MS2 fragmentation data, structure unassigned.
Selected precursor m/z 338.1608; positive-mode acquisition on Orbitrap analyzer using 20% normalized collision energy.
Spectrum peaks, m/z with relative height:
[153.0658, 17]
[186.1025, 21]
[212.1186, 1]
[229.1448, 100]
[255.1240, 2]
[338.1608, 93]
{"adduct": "[M+H]+", "formula": "C18H19N5O2", "smiles": "Cc1oncc1C(=O)NCCn1nc(-c2ccccn2)cc1C1CC1"}
